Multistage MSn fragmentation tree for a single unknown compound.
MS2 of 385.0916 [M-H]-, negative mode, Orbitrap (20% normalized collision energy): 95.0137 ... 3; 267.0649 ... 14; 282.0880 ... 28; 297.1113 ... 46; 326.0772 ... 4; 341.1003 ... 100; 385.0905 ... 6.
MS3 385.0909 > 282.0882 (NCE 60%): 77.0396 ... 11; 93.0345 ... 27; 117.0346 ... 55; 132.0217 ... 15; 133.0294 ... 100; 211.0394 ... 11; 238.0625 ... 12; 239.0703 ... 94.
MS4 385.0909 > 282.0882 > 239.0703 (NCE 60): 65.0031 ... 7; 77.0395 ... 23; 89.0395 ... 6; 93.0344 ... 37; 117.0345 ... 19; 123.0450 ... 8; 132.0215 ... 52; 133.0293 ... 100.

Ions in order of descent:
C20H17O8- -(C3H3O4)-> C17H14O4- -(C2H3O)-> C15H11O3-
{"formula": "C20H18O8", "smiles": "COc1cc(C2=CC(=O)OC2CC(=O)O)c(OC)c(O)c1-c1ccc(O)cc1", "name": "2-[3-[3-hydroxy-4-(4-hydroxyphenyl)-2,5-dimethoxyphenyl]-5-oxo-2H-furan-2-yl]acetic acid"}
